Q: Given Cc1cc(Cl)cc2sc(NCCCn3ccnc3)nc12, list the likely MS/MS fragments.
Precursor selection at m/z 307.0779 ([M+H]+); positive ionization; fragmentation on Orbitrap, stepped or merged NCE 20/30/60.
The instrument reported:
-----
(182.990 2),
(183.998 15),
(198.001 9),
(211.009 81),
(239.040 100),
(307.078 16)
-----
